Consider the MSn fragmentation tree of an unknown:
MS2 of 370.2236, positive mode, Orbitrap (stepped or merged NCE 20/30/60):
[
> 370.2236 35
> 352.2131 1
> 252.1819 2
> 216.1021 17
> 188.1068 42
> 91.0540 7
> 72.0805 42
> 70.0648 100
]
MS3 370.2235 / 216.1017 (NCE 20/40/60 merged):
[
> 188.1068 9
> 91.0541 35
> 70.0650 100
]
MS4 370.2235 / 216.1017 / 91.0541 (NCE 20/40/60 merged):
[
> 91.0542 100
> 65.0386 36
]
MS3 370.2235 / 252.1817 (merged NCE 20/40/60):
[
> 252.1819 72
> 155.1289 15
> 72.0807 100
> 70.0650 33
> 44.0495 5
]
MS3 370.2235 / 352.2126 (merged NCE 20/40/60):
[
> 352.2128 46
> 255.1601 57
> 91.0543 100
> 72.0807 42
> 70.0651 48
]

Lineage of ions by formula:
C20H28N5O2+, minus C7H14N4 gives C13H14NO2+, minus C6H7NO2 gives C7H7+
C20H28N5O2+, minus C8H6O gives C12H22N5O+
C20H28N5O2+, minus H2O gives C20H26N5O+
adduct: [M+H]+
formula: C20H27N5O2
smiles: CN(C)CCn1ccc(NC(=O)C2CCCN2C(=O)Cc2ccccc2)n1
